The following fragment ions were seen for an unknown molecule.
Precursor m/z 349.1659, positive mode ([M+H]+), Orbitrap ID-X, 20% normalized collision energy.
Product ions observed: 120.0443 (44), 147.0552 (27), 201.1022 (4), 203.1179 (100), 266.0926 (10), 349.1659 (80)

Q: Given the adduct [M+H]+, what is the neutral mass? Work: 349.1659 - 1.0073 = 348.1586 Da.
Formula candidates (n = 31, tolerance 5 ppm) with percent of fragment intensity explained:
C20H20N4O2 0.0 ppm, 100%
C11H22FN8O2P -0.3 ppm, 100%
C10H18F2N10O2 +1.1 ppm, 100%
C17H21FN4O3 -3.3 ppm, 94%
Result: C20H20N4O2 (0.0 ppm, RDBE 13). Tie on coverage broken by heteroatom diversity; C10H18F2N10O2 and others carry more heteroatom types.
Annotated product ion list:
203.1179 C12H15N2O+, loss of C8H6N2O
201.1022 C12H13N2O+, loss of C8H8N2O
147.0552 C8H7N2O+, loss of C12H14N2O
120.0443 C7H6NO+, loss of C13H15N3O
Structure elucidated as Cc1ccncc1C(=O)N1CCC(n2cnc3ccccc3c2=O)CC1; its formula is C20H20N4O2.
